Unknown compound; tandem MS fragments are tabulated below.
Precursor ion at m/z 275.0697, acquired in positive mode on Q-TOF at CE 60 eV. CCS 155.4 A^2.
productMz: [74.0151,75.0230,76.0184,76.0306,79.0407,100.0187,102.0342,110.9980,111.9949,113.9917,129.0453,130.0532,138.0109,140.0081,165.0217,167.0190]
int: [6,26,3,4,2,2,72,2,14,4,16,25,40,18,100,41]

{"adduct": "[M+H-CH3OH]+", "formula": "C14H15ClN4O2", "smiles": "COC(C)(C)c1noc(Cc2c[nH]c3nccc(Cl)c23)n1"}
